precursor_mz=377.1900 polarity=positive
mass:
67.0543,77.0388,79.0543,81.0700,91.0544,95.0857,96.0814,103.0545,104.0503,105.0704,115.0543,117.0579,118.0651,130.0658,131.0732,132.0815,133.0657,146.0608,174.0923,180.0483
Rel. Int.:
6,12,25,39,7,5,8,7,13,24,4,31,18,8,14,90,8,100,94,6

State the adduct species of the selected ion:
[M+H]+
Formula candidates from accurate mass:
C20H28N2O3S (+1.8 ppm), C18H33O4PS (-2.6 ppm), C21H21FN6 (+4.1 ppm), C22H26F2O3 (-6.1 ppm), C25H28OS (-8.9 ppm); 78 CHNOPSFCl formulas within 10 ppm
Proposed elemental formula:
C20H28N2O3S
Interpreted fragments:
174.0923 C11H12NO+, 146.0608 C9H8NO+, 132.0815 C9H10N+
SMILES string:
CC(=O)N1CCCc2ccc(S(=O)(=O)N3CCCC3C3CCCC3)cc21
Which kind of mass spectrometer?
Bruker timsTOF Pro 2
Which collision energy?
60 eV
CCS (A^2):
184.1
